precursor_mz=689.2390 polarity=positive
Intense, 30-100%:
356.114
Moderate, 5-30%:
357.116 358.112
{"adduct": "[2M+Na]+", "formula": "C17H20ClN3O2", "precursor_ion": "C34H40Cl2N6NaO4+", "instrument": "Bruker timsTOF Pro 2", "collision_energy": "60 eV", "ccs": "254.7"}
